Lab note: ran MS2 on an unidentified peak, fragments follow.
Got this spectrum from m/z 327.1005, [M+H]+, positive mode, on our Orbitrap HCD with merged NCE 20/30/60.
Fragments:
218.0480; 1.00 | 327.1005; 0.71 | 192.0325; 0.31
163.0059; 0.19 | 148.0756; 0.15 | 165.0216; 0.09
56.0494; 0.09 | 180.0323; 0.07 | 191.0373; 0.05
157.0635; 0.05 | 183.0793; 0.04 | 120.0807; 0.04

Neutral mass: 326.0934. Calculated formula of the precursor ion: C17H16ClN4O+. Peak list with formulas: 218.0480 C11H9ClN3+; 192.0325 C9H7ClN3+; 163.0059 C8H4ClN2+. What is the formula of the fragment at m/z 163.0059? C8H4ClN2+. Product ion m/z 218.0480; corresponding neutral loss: C6H7NO. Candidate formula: C17H15ClN4O. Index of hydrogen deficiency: 12. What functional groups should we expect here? benzene ring; pyridine; pyrimidine; aryl chloride. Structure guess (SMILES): Cc1cc(OC2CN(c3ncnc4ccc(Cl)cc34)C2)ccn1.
